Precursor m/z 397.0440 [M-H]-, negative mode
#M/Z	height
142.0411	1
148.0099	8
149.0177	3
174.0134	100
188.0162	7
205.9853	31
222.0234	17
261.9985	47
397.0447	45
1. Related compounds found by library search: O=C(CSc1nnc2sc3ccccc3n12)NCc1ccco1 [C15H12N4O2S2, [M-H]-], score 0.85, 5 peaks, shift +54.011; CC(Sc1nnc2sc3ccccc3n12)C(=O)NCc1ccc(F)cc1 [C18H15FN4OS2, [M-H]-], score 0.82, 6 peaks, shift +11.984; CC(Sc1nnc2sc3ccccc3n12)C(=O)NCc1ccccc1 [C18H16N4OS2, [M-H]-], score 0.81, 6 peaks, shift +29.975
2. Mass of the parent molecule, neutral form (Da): 398.0507
3. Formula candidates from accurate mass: C18H14N4O3S2 (+1.4 ppm), C17H9F2N6O2P (+5.0 ppm), C22H16ClFO2S (-7.7 ppm); 245 CHNOPSFCl formulas within 10 ppm
4. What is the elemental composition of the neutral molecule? C18H14N4O3S2
5. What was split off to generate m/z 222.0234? C8H5N3S
6. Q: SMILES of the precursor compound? O=C(CSc1nnc2sc3ccccc3n12)NCc1ccc2c(c1)OCO2
7. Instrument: Bruker timsTOF Pro 2
8. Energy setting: 20/40/60 eV combined
9. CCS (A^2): 184.9
